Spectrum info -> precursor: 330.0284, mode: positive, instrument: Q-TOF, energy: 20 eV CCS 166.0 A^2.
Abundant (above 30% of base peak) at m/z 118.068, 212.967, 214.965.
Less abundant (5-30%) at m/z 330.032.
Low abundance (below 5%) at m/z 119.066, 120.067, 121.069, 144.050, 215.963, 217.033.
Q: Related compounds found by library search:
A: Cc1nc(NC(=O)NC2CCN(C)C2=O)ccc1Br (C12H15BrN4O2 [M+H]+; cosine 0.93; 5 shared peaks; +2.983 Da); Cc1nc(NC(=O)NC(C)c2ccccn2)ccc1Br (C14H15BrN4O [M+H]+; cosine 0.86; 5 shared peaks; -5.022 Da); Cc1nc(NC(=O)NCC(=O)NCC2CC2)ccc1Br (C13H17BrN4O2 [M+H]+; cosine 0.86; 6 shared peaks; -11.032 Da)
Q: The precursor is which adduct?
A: [M+H]+
Q: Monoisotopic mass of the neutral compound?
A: 329.0197
Q: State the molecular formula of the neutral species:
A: C12H16BrN3OS
Q: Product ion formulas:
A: 119.066 C4H11N2S+, 118.068 C5H12NS+
Q: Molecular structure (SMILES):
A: N(C(=O)N1CCCSCC1)c1ccc(Br)c(C)n1
Q: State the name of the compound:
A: N-(5-bromo-6-methylpyridin-2-yl)-1,4-thiazepane-4-carboxamide
